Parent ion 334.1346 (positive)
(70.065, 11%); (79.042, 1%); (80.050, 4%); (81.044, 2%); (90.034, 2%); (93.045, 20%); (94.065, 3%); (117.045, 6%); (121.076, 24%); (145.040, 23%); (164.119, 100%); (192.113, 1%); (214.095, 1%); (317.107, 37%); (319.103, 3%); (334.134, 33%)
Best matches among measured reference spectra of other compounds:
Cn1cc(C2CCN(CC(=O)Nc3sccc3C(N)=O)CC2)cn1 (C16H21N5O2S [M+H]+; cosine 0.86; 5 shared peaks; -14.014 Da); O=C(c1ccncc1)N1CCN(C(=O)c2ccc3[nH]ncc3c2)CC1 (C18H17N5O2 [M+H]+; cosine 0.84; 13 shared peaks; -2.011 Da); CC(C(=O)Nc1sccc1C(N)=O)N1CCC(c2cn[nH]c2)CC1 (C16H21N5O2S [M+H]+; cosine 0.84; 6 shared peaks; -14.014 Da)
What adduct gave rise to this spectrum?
[M+H]+
Monoisotopic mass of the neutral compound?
333.1259
What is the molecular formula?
C15H19N5O2S
Can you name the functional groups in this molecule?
amide; tertiary amine; piperidine; thiophene; pyrazole
Which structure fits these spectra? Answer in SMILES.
NC(=O)c1ccsc1NC(=O)CN1CCC(c2cn[nH]c2)CC1
Exam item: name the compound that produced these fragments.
2-{2-[4-(1H-pyrazol-4-yl)piperidin-1-yl]acetamido}thiophene-3-carboxamide
Instrument:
Bruker timsTOF Pro 2
Energy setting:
stepped 20/40/60 eV
Collision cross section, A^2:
186.7
